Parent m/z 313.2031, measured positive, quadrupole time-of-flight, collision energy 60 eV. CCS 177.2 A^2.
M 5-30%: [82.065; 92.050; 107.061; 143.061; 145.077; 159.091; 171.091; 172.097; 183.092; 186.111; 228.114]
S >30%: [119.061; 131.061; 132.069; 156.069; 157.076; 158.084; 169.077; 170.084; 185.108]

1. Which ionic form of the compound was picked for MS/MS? [M+H]+
2. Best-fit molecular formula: C18H24N4O
3. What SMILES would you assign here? O=C(NCC1CCC1)N1CCC(c2nc3ccccc3[nH]2)CC1
